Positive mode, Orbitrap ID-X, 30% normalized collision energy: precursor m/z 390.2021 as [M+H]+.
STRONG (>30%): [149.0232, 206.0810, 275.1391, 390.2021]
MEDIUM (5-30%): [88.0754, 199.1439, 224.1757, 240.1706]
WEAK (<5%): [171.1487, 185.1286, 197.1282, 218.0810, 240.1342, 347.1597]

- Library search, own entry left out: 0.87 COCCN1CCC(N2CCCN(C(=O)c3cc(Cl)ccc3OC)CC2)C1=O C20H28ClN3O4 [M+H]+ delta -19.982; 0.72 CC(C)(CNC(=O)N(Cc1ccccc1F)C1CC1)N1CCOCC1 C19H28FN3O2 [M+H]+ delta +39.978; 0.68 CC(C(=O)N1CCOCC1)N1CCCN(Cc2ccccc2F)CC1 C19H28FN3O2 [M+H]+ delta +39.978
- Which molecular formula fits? C20H27N3O5
- Deduce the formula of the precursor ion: C20H28N3O5+
- Major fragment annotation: 275.1391 C15H19N2O3+; 206.0810 C11H12NO3+; 149.0232 C8H5O3+
- Common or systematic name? 3-[4-(2H-1,3-BENZODIOXOLE-5-CARBONYL)-1,4-DIAZEPAN-1-YL]-1-(2-METHOXYETHYL)PYRROLIDIN-2-ONE
- Report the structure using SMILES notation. c1c(C(=O)N2CCCN(C3CCN(CCOC)C3=O)CC2)ccc2c1OCO2
